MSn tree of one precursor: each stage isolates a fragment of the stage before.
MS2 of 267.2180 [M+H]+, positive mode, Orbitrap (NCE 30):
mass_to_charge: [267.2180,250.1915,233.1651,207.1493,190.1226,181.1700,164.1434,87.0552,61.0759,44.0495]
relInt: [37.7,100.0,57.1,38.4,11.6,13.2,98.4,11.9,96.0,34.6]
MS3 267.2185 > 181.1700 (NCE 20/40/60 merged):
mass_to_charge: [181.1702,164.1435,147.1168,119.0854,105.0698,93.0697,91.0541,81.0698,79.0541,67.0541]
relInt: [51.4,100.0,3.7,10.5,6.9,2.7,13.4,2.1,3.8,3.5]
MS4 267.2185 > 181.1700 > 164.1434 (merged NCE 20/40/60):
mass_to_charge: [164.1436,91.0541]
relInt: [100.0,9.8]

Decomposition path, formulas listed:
C14H27N4O+ -(C3H6N2O)-> C11H21N2+ -(H3N)-> C11H18N+
formula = C14H26N4O
smiles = NCCNC(=O)NCC1(N)C2CC3CC(C2)CC1C3
